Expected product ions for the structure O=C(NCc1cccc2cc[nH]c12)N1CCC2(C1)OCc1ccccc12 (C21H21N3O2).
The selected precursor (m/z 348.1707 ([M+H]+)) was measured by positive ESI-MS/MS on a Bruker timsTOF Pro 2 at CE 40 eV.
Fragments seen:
```
    103.0545  0.03
    117.0703  0.03
    129.0703  0.07
    130.0656  1.00
    131.0859  0.15
    146.0606  0.03
    158.0969  0.16
    159.0807  0.03
    173.0707  0.03
    174.0553  0.07
    176.1073  0.07
    202.0867  0.04
```
Collision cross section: 188.5
